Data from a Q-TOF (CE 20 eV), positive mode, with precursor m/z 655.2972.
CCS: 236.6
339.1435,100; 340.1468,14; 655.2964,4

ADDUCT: [2M+Na]+
FORMULA: C16H20N4O3
